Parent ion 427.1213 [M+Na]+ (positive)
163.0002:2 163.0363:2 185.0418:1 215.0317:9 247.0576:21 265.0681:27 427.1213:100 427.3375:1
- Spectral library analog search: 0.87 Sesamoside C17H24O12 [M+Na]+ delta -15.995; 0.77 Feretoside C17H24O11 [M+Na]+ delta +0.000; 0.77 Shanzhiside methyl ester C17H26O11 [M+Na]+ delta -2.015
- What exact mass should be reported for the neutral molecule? 404.1319
- Candidate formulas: C17H24O11 (+0.5 ppm), C24H18F2N2O2 (-3.8 ppm), C18H26ClFN2O3S (-3.9 ppm); 81 CHNOPSFCl formulas within 5 ppm
- From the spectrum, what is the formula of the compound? C17H24O11
- Key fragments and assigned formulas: 265.0681 C11H14NaO6+; 247.0576 C11H12NaO5+; 215.0317 C10H8NaO4+
- Loss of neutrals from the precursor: C6H10O5 (an anhydrohexose) to 265.0681, C6H12O6 (a hexose) to 247.0576
- Compound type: Lipids and lipid-like molecules > Prenol lipids > Terpene glycosides
- Structure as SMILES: COC(=O)C1=COC(OC2OC(CO)C(O)C(O)C2O)C2C(C)CC(=O)C12O
- Can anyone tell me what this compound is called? Hastatoside
- Instrument: Orbitrap ID-X
- Energy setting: stepped or merged NCE 20/45/60
